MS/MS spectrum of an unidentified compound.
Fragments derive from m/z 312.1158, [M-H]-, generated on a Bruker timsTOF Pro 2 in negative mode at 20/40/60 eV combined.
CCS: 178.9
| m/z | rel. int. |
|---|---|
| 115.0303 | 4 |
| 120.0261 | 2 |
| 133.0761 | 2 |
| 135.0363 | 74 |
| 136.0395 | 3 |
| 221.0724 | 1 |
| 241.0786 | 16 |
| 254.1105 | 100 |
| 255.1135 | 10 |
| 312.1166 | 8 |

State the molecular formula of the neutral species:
C17H16FN3O2
Top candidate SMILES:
CNC(=O)COc1cccc(CNc2ccc(F)cc2C#N)c1
